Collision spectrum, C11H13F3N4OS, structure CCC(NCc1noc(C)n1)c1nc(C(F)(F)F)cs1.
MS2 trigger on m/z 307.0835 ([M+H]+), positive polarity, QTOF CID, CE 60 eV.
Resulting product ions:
70.0659 (6, C4H8N+), 83.0614 (8), 85.0765 (5), 86.9708 (28), 92.0504 (5), 95.0609 (7), 97.0106 (5), 106.9770 (100), 122.0227 (9), 127.0023 (5), 130.0463 (6), 133.9878 (88), 153.9945 (9, C4H3F3NS+), 154.0128 (20), 165.9941 (29, C5H3F3NS+), 174.0191 (91)
Ion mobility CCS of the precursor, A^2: 164.5
